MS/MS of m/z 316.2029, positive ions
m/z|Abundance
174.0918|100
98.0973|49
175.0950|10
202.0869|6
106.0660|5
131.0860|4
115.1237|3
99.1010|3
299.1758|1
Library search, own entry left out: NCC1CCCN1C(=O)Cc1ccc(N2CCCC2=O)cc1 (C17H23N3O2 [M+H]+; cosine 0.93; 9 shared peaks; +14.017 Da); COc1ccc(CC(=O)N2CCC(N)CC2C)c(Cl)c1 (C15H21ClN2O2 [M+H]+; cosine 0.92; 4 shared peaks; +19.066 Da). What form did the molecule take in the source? [M+H]+. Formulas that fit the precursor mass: C15H26FN3O3 (-0.6 ppm), C16H30NO3P (-2.2 ppm), C18H25N3O2 (+3.0 ppm), C13H23F2N7 (-8.5 ppm); 19 CHNOPSFCl formulas within 10 ppm. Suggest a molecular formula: C18H25N3O2. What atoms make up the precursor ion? C18H26N3O2+. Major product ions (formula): 202.0869 C12H12NO2+; 174.0918 C11H12NO+; 131.0860 C10H11+; 106.0660 C7H8N+; 98.0973 C6H12N+. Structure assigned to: 1-{4-[2-(4-amino-2-methylpiperidin-1-yl)-2-oxoethyl]phenyl}pyrrolidin-2-one. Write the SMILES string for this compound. CC1CC(N)CCN1C(=O)Cc1ccc(N2CCCC2=O)cc1. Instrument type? Bruker timsTOF Pro 2. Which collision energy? 40 eV. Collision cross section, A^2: 173.3.
